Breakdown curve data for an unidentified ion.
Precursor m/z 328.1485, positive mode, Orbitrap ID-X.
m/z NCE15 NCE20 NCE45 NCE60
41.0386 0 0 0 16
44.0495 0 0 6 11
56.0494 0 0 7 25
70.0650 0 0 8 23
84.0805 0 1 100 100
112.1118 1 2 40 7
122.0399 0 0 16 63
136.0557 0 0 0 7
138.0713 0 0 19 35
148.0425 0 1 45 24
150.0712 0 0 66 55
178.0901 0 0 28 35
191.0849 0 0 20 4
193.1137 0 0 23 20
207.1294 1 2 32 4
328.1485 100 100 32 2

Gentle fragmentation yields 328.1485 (C15H23FN3O2S+) as the main ion, while stronger fragmentation makes 84.0805 (C5H10N+) the main ion.
{"adduct": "[M+H]+", "formula": "C15H22FN3O2S", "smiles": "S(=O)(=O)(NCCN1CCN(c2ccc(F)cc2)CC1)C1CC1"}
